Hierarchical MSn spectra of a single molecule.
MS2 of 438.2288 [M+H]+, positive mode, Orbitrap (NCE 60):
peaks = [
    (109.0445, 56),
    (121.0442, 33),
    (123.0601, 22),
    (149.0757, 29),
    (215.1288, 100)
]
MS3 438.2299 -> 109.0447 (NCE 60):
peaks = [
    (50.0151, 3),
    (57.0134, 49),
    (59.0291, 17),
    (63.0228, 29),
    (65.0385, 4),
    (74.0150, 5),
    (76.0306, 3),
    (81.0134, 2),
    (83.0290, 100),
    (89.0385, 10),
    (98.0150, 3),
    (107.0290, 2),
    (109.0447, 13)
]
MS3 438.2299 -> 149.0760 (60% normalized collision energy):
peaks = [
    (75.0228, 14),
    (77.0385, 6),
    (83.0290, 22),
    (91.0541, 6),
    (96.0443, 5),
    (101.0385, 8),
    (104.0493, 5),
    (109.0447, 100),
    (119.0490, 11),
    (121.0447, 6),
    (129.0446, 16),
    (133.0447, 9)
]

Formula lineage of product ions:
C24H29FN5O2+ -(C17H23N5O2)-> C7H6F+
C24H29FN5O2+ -(C14H19N5O2)-> C10H10F+
From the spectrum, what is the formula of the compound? C24H28FN5O2. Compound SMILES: Cc1cc(C)nc(-n2nc(C)c(CC(=O)NC3(c4ccc(F)cc4)CCOCC3)c2C)n1.
